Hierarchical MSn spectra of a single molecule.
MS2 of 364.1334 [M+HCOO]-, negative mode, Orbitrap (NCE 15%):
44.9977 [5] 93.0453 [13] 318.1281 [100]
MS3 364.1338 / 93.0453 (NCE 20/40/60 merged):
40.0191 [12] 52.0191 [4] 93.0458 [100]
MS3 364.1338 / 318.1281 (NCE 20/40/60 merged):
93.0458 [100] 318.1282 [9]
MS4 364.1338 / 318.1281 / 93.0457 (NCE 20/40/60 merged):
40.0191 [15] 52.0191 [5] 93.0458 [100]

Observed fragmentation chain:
C17H22N3O4S-, minus C12H17NO4S gives C5H5N2-
C17H22N3O4S-, minus CH2O2 gives C16H20N3O2S-, minus C11H15NO2S gives C5H5N2-
Molecular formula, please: C16H21N3O2S
Write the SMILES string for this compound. Cc1cc(C)c(C)c(S(=O)(=O)N2CCc3nc[nH]c3C2)c1C
Proper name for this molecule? 5-(2,3,5,6-TETRAMETHYLBENZENESULFONYL)-1H,4H,5H,6H,7H-IMIDAZO[4,5-C]PYRIDINE
